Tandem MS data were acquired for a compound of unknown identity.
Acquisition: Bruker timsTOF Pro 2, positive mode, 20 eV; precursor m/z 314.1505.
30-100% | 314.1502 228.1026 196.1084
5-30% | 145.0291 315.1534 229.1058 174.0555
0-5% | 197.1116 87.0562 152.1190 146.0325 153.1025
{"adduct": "[M+H]+", "formula": "C17H19N3O3", "smiles": "O=C(c1cc2ccccc2o1)N1CCC(N2CCNC2=O)CC1"}
